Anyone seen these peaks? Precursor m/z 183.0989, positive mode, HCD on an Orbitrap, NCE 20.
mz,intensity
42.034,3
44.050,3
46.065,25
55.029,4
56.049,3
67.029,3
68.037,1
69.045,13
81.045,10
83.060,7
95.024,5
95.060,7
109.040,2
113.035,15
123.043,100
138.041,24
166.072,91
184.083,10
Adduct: [M+H]+
Formula: C6H10N6O
Smiles: CN(C)N=Nc1nc[nH]c1C(N)=O
Name: dacarbazine
